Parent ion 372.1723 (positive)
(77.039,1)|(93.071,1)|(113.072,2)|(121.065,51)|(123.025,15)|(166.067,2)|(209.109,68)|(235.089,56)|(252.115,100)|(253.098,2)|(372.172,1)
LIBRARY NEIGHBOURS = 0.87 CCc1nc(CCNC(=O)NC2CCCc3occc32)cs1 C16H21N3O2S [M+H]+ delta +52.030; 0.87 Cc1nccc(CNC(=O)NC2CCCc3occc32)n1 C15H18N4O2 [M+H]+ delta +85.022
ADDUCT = [M+H]+
NEUTRAL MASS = 371.1645
FORMULA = C20H22FN3O3
SMILES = CC(NC(=O)N1CCN(C(=O)c2cccc(F)c2)CC1)c1cccc(O)c1
INSTRUMENT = Bruker timsTOF Pro 2
COLLISION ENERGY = 20 eV
CCS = 178.2
